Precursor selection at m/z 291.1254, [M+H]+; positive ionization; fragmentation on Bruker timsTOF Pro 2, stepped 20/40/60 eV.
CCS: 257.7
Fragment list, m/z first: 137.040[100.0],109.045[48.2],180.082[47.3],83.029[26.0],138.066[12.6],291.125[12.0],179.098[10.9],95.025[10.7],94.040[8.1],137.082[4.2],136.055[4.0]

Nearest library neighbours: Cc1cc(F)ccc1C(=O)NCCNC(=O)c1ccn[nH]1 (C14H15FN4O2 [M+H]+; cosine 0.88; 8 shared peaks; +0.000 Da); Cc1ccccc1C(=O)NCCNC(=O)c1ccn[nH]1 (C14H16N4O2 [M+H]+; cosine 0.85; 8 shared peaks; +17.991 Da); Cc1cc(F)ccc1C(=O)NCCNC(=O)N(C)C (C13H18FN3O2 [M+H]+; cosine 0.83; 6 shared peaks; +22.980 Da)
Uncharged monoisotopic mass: 290.1179
Formula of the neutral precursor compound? C14H15FN4O2
The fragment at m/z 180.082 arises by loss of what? C4H5N3O
Q: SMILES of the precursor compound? Cc1ccc(F)c(C(=O)NCCNC(=O)c2ccn[nH]2)c1
